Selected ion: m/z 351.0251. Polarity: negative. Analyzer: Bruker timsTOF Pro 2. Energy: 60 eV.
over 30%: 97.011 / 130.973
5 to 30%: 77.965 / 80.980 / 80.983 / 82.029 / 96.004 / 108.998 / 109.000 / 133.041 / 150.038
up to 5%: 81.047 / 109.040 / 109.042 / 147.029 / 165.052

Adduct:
[M-H]-
Give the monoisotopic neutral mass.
352.0318
Best-matching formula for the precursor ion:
C12H16ClN2O4S2-
Fragment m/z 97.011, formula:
C5H5S-
Product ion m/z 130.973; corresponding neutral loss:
C7H12N2O4S
Identify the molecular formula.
C12H17ClN2O4S2
Proper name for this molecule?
ethyl 3-(5-chloro-4-methylthiophene-2-sulfonamido)pyrrolidine-1-carboxylate
Resolved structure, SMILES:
CCOC(=O)N1CCC(NS(=O)(=O)c2cc(C)c(Cl)s2)C1
